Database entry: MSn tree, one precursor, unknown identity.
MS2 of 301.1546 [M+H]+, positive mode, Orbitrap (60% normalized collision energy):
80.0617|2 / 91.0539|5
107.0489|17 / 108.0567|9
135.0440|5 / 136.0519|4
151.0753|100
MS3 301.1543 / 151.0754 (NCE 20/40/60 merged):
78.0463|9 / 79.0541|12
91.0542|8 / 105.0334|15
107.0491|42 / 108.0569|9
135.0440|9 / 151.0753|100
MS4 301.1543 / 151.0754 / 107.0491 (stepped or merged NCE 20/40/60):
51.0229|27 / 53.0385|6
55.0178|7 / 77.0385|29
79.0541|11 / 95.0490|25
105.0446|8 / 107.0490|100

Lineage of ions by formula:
C17H21N2O3+, minus C8H10N2O gives C9H11O2+, minus C2H4O gives C7H7O+
Question: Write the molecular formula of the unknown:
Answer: C17H20N2O3
Question: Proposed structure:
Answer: COc1ccc(CN2CC(Oc3ccncc3)C2)cc1OC
